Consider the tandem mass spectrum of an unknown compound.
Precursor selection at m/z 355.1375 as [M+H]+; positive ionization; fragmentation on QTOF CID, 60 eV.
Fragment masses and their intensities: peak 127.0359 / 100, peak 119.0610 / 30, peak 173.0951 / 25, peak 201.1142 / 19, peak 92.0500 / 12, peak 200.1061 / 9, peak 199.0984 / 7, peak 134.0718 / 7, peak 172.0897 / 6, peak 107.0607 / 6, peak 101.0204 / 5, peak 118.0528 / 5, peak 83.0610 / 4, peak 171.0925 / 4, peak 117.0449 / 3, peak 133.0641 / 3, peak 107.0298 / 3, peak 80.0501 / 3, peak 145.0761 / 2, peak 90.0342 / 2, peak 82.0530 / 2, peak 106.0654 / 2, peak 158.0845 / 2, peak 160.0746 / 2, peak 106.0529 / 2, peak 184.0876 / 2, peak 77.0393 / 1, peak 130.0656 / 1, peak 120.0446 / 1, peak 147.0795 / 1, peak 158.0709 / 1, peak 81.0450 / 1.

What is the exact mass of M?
354.1292
What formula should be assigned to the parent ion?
C19H17F2N4O+
Interpreted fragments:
127.0359 C7H5F2+; 92.0500 C6H6N+
Annotate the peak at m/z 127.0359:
C7H5F2+
Product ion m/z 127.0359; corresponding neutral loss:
C12H12N4O
State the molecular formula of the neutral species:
C19H16F2N4O
RDBE:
13
What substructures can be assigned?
amide; benzene ring; aryl fluoride
Canonical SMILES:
O=C(Cc1c(F)cccc1F)Nc1cccc(-c2nc(C3CC3)n[nH]2)c1
